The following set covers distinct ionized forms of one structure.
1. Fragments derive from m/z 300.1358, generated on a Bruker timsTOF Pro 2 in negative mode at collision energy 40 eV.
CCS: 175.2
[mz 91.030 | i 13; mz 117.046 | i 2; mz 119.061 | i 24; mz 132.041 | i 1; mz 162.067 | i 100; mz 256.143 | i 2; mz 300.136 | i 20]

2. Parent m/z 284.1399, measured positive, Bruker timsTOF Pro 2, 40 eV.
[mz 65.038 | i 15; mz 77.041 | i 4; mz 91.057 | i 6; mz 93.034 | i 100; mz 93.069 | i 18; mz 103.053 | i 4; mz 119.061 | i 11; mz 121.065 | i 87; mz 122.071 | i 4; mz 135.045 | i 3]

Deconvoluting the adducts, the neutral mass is 301.1431 from 300.1358 as [M-H]-, 301.1432 from 284.1399 as [M+H-H2O]+.
Question: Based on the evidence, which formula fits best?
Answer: C16H19N3O3
Question: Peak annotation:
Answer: from the [M+H-H2O]+ precursor, 121.065 C8H9O+, 119.061 C7H7N2+, 93.069 C7H9+, 93.034 C6H5O+, 65.038 C5H5+
Question: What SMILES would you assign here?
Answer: O=C(NC1C2CCC(C2)C1C(=O)O)c1ccnc(C2CC2)n1
Question: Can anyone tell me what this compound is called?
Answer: rac-(1R,2S,3R,4S)-3-(2-cyclopropylpyrimidine-4-amido)bicyclo[2.2.1]heptane-2-carboxylic acid
